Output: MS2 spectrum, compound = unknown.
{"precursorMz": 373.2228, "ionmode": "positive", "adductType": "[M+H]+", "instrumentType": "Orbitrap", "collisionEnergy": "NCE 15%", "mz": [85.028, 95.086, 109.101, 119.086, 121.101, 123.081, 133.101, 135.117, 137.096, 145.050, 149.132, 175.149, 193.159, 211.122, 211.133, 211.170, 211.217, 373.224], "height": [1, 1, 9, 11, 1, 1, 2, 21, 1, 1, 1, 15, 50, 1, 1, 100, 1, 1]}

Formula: C19H32O7
Smiles: CC1=CC(=O)CC(C)(C)C1CCC(C)OC1OC(CO)C(O)C(O)C1O
Name: 3,5,5-Trimethyl-4-[3-(beta-D-glucopyranosyloxy)butyl]-2-cyclohexene-1-one
